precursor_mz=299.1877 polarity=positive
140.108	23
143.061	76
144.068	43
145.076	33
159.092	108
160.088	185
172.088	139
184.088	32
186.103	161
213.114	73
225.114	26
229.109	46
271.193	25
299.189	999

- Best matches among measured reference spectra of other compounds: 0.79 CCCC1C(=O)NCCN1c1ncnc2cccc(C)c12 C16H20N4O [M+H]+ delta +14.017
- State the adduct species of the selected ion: [M+H]+
- Predicted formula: C17H22N4O
- Composition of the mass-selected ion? C17H23N4O+
- Major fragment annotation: 229.109 C12H13N4O+; 213.114 C12H13N4+; 186.103 C11H12N3+; 172.088 C10H10N3+; 160.088 C9H10N3+; 145.076 C9H9N2+; 144.068 C9H8N2+; 143.061 C9H7N2+
- What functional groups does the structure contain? lactam, benzene ring, piperazine, pyrimidine
- Tentative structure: Cc1ccc2ncnc(N3CCNC(=O)C3CC(C)C)c2c1
- Which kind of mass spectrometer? Bruker timsTOF Pro 2
- Collision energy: 20/40/60 eV combined
- CCS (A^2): 170.4
